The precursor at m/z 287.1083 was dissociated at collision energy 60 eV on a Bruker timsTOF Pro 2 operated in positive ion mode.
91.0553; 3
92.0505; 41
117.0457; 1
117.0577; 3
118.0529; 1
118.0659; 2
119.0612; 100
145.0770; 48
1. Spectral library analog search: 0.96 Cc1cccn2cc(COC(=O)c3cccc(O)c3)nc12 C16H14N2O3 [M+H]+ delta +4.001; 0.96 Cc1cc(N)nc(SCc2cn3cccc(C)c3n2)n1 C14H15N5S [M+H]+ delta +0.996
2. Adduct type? [M+H]+
3. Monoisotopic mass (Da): 286.1001
4. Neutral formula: C13H14N6S
5. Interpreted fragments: 145.0770 C9H9N2+, 119.0612 C7H7N2+
6. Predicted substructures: thioether; pyridine; imidazole; pyrimidine
7. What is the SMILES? Cc1cccn2cc(CSc3nc(N)cc(N)n3)nc12
